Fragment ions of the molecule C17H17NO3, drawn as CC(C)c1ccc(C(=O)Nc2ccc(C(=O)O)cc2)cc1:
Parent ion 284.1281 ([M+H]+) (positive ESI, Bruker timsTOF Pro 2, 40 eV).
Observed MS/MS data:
mz=79.0541; y=2
mz=91.0542; y=36
mz=103.0545; y=2
mz=104.0621; y=3
mz=105.0338; y=2
mz=117.0704; y=6
mz=119.0858; y=21
mz=132.0577; y=5
mz=136.0393; y=4
mz=147.0809; y=100
